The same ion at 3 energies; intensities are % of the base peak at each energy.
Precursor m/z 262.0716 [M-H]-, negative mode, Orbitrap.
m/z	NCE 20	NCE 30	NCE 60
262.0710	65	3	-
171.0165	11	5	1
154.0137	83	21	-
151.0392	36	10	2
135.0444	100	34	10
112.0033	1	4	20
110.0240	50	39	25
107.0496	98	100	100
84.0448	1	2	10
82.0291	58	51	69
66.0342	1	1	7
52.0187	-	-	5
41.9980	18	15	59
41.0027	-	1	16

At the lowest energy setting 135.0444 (C8H7O2-) is the base peak; at the highest, 107.0496 (C7H7O-) is.
1. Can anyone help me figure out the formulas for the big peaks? 171.0165 C6H5NO5-, 154.0137 C6H4NO4-, 135.0444 C8H7O2-, 112.0033 C4H2NO3-, 110.0240 C5H4NO2-, 107.0496 C7H7O-, 84.0448 C4H6NO-, 82.0291 C4H4NO-
2. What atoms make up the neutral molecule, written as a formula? C13H13NO5
3. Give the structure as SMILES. O=C(O)C1CCC(=O)N1C(=O)OCc1ccccc1
